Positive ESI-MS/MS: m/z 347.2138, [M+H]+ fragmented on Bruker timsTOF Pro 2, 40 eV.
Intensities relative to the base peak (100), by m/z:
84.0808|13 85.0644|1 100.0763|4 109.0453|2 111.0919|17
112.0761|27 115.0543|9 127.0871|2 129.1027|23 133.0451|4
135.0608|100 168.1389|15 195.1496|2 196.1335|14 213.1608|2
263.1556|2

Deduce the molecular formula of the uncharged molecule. C20H27FN2O2
Molecular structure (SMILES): CC(C)(C)C(=O)N1CCCC(C(=O)NC2CCc3c(F)cccc32)C1
